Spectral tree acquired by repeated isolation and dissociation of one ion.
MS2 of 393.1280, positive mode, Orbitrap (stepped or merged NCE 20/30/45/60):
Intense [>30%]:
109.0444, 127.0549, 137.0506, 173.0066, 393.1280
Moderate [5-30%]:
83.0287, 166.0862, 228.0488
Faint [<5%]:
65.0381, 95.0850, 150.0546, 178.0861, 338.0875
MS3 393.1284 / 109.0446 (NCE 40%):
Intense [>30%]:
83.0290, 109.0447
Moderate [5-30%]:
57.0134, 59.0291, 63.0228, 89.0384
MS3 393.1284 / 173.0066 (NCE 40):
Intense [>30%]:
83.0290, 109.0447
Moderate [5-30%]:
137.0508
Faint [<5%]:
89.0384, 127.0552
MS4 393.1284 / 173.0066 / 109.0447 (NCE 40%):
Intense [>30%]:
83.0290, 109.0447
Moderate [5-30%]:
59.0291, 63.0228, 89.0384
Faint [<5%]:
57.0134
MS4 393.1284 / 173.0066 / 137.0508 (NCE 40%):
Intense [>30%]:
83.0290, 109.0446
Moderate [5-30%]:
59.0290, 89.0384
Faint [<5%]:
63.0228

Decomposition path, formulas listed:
C19H22FN2O4S+, minus C12H16N2O4S gives C7H6F+
C19H22FN2O4S+, minus C12H16N2O2 gives C7H6FO2S+, minus O2S gives C7H6F+
Question: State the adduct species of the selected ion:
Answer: [M+H]+
Question: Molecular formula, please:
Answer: C19H21FN2O4S
Question: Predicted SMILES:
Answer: Cc1cc(S(=O)(=O)N2CC(Oc3cc(C)n(C4CC4)c(=O)c3)C2)ccc1F
